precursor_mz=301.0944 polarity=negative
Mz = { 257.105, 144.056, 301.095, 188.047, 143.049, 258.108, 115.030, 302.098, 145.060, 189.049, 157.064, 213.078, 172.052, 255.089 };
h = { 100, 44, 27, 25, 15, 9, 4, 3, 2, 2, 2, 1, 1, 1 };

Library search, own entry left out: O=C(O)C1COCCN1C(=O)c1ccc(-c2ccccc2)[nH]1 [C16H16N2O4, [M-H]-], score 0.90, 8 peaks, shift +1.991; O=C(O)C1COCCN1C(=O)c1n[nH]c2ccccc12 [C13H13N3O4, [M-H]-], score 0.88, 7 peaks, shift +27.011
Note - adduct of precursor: [M-H]-
Calculate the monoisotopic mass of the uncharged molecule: 302.1015
Proposed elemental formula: C14H14N4O4
The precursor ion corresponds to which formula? C14H13N4O4-
Substance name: 4-[3-(1H-1,2,4-triazol-5-yl)benzoyl]morpholine-3-carboxylic acid
Structure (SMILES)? O=C(O)C1COCCN1C(=O)c1cccc(-c2ncn[nH]2)c1
Instrument: Bruker timsTOF Pro 2
Energy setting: 20/40/60 eV combined
CCS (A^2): 163.9
